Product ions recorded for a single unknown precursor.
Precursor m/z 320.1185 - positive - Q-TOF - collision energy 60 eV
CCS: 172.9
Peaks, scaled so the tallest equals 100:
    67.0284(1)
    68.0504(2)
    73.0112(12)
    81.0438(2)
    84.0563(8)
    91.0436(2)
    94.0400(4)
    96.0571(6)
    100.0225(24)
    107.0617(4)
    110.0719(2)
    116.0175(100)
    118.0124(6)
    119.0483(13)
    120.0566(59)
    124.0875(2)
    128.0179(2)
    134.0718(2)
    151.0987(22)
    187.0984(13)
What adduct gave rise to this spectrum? [M+H]+. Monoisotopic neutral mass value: 319.1103. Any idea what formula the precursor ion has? C14H18N5O2S+. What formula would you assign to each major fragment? 187.0984 C10H11N4+; 151.0987 C7H11N4+; 120.0566 C6H6N3+; 116.0175 C4H6NOS+; 100.0225 C4H6NS+. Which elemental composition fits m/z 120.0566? C6H6N3+. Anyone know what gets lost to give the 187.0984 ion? C4H7NO2S. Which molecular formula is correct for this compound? C14H17N5O2S. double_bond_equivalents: 9. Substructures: amide; nitrile; pyrazole; thiazole. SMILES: n1(CCC(=O)Nc2ccn(CCCC#N)n2)c(C)csc1=O.
